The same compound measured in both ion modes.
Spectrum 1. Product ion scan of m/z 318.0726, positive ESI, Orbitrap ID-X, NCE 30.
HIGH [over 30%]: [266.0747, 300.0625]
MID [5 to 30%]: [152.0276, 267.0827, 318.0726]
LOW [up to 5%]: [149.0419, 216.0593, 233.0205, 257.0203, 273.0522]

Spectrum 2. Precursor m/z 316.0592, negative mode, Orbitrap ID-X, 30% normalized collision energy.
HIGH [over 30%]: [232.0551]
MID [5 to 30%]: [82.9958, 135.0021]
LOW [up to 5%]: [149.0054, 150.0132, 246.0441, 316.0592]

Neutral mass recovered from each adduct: 317.0653 from 318.0726 as [M+H]+, 317.0665 from 316.0592 as [M-H]-.
Formula	C15H15N3OS2
Fragments	from the [M+H]+ precursor, 300.0625 C15H14N3S2+; 257.0203 C13H9N2S2+; 216.0593 C11H10N3S+; 152.0276 C6H6N3S+; 149.0419 C9H9S+
Smiles	OC(CNc1nc2cnccc2s1)(c1cccs1)C1CC1
